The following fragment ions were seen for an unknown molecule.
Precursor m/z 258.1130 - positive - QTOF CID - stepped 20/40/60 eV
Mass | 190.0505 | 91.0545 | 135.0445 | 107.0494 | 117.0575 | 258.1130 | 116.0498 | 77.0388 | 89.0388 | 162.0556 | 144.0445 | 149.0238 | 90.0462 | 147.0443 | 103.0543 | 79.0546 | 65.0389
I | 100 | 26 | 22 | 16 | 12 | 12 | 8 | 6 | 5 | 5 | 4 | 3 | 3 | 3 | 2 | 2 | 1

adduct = [M+H]+
neutral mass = 257.1052
precursor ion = C15H16NO3+
formula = C15H15NO3
smiles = CC1(OC(=O)c2ccc(-c3cnco3)cc2)CCC1
